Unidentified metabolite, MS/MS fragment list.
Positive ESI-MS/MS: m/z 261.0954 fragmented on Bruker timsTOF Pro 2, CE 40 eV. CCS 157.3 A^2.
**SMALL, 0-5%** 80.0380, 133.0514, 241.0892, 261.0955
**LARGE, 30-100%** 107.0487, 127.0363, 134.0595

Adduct [M+H]+ -> M = 261.0954 - 1.0073 = 260.0881 Da
10 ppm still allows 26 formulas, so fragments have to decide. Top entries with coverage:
C8H8N10O -0.5 ppm, 99%
C10H11F3N4O -1.4 ppm, 100%
C13H10F2N4 +3.0 ppm, 100%
C8H13FN6OS +9.9 ppm, 100%
C10H14F2N4S -10.0 ppm, 99%
Tie-break: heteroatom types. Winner C13H10F2N4 (+3.0 ppm, RDBE 10); runner-up C10H11F3N4O needs more element kinds.
Peak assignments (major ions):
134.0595 C6H6N4+, loss of C7H5F2
133.0514 C6H5N4+, loss of C7H6F2
127.0363 C7H5F2+, loss of C6H6N4
Structural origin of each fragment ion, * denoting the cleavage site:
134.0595 *Nc1cnc2[nH]ncc2c1
133.0514 *Nc1cnc2[nH]ncc2c1
127.0363 *Cc1c(F)cccc1F
Formula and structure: C13H10F2N4; Fc1cccc(F)c1CNc1cnc2[nH]ncc2c1
